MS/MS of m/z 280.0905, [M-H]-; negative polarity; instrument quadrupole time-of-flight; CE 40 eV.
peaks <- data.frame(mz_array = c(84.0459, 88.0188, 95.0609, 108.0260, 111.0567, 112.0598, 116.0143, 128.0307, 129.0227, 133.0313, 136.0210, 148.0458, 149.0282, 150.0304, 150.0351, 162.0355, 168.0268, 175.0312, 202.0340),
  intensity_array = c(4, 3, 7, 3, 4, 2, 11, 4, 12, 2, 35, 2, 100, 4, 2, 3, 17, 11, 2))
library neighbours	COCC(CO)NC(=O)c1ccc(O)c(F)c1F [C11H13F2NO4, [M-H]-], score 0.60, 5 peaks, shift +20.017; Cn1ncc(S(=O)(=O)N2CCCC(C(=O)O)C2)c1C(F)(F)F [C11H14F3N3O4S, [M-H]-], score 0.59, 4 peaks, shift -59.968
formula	C13H13F2N3O2
rdbe	8
smiles	c1(OCC(=O)Nc2ccc(F)cc2F)cnn(CC)c1
name	N-(2,4-difluorophenyl)-2-[(1-ethyl-1H-pyrazol-4-yl)oxy]acetamide
